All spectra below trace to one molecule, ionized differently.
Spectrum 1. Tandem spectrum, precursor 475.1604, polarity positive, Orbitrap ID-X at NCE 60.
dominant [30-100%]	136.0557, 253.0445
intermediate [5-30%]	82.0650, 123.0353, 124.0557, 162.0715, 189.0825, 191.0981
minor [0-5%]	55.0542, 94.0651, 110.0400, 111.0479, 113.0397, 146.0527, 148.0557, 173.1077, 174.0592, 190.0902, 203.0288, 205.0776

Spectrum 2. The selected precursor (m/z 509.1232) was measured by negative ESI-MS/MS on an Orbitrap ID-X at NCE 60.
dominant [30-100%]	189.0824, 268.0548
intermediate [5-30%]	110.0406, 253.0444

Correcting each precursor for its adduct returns 474.1531 from 475.1604 as [M+H]+; 474.1538 from 509.1232 as [M+Cl]-.
{"formula": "C23H24F2N4O3S", "fragments": "from the [M+H]+ precursor, 191.0981 C11H12FN2+; 189.0825 C11H10FN2+; 136.0557 C8H7FN+; 124.0557 C7H7FN+; 82.0650 C5H8N+", "smiles": "Fc1ccccc1NC(=O)C1CCN(S(=O)(=O)c2c(C)nn(-c3ccc(F)cc3)c2C)CC1", "name": "N-(2-fluorophenyl)-1-{[1-(4-fluorophenyl)-3,5-dimethyl-1H-pyrazol-4-yl]sulfonyl}piperidine-4-carboxamide"}
